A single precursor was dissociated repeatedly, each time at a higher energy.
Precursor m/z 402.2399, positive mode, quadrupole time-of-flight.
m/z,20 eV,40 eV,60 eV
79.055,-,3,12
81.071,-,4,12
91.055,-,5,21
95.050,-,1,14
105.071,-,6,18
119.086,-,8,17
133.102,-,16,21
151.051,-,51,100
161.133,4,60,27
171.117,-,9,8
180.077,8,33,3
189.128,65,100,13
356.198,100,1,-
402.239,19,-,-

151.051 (C7H7N2O2+) becomes the base peak at high energy, while 356.198 (C20H26N3O3+) holds that role at low energy.
adduct	[M+H]+
fragments	356.198 C20H26N3O3+; 189.128 C13H17O+; 180.077 C8H10N3O2+; 161.133 C12H17+; 151.051 C7H7N2O2+; 133.102 C10H13+; 119.086 C9H11+; 105.071 C8H9+
formula	C22H31N3O4
smiles	CCOC(=O)C(CNC(=O)c1c(C)c(C)n[nH]c1=O)C1C2CC3CC(C2)CC1C3
